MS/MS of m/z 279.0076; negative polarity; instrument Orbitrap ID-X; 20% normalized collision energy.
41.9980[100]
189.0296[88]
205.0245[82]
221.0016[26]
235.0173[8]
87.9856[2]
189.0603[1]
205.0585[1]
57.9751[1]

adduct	[M-H]-
neutral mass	280.0154
formula	C11H8N2O5S
groups	carboxylic acid, thioether, benzene ring
smiles	O=C(O)CSc1nnc(-c2ccc3c(c2)OCO3)o1
